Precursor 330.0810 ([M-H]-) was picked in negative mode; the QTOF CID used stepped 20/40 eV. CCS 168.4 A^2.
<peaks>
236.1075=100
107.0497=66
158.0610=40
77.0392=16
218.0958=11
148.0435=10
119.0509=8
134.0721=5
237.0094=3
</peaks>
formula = C17H17NO4S
precursor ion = C17H16NO4S-
fragments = 236.1075 C16H14NO-, 158.0610 C10H8NO-, 107.0497 C7H7O-
smiles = c1ccc(C(=O)N(C)C2CS(=O)(=O)c3ccccc32)cc1CO
